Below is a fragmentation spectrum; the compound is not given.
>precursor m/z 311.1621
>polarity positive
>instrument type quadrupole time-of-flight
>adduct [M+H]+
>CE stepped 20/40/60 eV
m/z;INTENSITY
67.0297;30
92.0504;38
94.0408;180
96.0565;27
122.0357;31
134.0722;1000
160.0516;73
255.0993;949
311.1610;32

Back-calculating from [M+H]+, 311.1621 - 1.0073 yields a neutral mass of 310.1548 Da.
Formula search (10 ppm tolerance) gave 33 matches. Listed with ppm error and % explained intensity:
C16H18N6O +2.0 ppm, 100%
C14H23N4O2P -3.4 ppm, 100%
C15H23ClN4O -3.9 ppm, 100%
C15H22N2O5 +6.3 ppm, 100%
C16H18N6O and C15H22N2O5 tie on the fragments. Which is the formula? C16H18N6O (+2.0 ppm, RDBE 11).
Product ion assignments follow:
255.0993 C12H11N6O+, loss of butene (C4H8)
160.0516 C8H6N3O+, loss of C8H13N3
134.0722 C7H8N3+, loss of C9H11N3O
122.0357 C5H4N3O+, loss of C11H15N3
94.0408 C4H4N3+, loss of C12H15N3O
Annotation: CC(C)(C)n1c(NC(=O)c2nccnc2N)nc2ccccc21, C16H18N6O
